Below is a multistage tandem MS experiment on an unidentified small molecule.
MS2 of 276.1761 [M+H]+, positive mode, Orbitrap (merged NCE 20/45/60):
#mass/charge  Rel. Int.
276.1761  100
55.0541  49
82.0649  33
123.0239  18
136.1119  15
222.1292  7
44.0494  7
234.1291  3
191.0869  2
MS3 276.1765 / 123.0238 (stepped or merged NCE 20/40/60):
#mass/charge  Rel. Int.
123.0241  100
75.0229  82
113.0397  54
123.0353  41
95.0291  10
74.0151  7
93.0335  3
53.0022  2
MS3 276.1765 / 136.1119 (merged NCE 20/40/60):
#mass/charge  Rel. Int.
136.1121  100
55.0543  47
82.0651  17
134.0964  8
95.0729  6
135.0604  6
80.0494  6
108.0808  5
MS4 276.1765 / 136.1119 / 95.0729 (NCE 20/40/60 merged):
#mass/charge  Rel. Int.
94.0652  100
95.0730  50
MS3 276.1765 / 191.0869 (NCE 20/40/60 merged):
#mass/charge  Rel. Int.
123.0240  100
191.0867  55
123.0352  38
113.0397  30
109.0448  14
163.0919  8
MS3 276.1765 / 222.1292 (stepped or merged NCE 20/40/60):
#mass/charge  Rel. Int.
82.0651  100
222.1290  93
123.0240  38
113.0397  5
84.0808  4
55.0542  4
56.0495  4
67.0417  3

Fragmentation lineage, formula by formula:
C17H23FNO+, minus C10H19N gives C7H4FO+
C17H23FNO+, minus C8H9FO gives C9H14N+, minus C3H5 gives C6H9N+
C17H23FNO+, minus C5H11N gives C12H12FO+
C17H23FNO+, minus C4H6 gives C13H17FNO+
Formula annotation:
C17H22FNO
Superclass/class:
Organic oxygen compounds > Organooxygen compounds > Carbonyl compounds
Molecular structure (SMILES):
O=C(CC1CCN(CC2CC2)CC1)c1ccc(F)cc1
